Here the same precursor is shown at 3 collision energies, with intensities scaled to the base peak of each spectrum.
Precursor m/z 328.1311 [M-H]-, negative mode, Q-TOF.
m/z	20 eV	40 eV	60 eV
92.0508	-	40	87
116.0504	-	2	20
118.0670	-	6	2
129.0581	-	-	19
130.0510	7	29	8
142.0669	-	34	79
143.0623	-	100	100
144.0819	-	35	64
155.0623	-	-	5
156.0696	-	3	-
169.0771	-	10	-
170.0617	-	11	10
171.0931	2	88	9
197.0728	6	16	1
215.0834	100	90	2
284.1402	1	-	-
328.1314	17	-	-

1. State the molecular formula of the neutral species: C17H19N3O4
2. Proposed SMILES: O=C(O)C1COCCN1C(=O)CCc1cnn(-c2ccccc2)c1
